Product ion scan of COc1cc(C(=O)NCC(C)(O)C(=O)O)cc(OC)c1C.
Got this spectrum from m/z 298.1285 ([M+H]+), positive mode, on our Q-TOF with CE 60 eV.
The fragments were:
│ No. │ m/z (Th) │ relative abundance │
│ 1 │ 77.039 │ 29 │
│ 2 │ 78.047 │ 13 │
│ 3 │ 79.055 │ 26 │
│ 4 │ 80.062 │ 12 │
│ 5 │ 91.055 │ 100 │
│ 6 │ 93.034 │ 18 │
│ 7 │ 105.034 │ 8 │
│ 8 │ 108.058 │ 22 │
│ 9 │ 121.029 │ 51 │
│ 10 │ 123.081 │ 10 │
│ 11 │ 135.044 │ 8 │
│ 12 │ 136.052 │ 25 │
